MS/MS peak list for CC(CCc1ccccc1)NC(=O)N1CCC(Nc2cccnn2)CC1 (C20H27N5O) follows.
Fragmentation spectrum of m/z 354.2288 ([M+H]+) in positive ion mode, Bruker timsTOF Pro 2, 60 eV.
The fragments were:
- minor, 0-5%: 79.0303 / 81.0456 / 82.0660 / 107.0612 / 177.0781
- intermediate, 5-30%: 84.0818 / 91.0553 / 108.0566 / 120.0571 / 122.0358 / 162.1027 / 205.1089
- dominant, 30-100%: 96.0566 / 134.0720
